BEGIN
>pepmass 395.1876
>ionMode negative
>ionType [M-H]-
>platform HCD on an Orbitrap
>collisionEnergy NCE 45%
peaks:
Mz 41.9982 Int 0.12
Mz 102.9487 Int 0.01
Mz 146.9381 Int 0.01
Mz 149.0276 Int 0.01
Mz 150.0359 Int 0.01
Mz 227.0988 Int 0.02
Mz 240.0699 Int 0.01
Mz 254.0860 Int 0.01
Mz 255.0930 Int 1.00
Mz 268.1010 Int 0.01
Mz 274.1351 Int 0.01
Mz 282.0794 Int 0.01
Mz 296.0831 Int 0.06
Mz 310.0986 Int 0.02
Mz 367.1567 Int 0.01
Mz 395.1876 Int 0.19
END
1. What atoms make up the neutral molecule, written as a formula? C22H25FN4O2
2. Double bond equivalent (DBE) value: 12
3. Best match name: Toceranib
4. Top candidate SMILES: Cc1[nH]c(C=C2C(=O)Nc3ccc(F)cc32)c(C)c1C(=O)NCCN1CCCC1
